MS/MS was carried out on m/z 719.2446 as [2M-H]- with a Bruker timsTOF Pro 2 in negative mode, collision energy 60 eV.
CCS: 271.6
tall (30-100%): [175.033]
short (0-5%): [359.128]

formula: C17H20N4O3S
fragments: 175.033 C9H7N2S-
smiles: COC(=O)N1CCC(NC(=O)Nc2nc(-c3ccccc3)cs2)CC1
